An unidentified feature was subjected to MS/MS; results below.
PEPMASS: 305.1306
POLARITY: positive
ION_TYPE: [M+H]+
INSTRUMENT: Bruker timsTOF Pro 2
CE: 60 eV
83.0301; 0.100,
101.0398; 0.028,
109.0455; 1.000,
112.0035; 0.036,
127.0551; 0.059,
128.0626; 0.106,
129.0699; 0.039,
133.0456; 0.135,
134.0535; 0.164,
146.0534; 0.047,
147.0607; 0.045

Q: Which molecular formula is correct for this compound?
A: C16H17FN2O3
Q: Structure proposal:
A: c1(C(=O)NC2CC(c3cccc(F)c3)C2)coc(OCC)n1
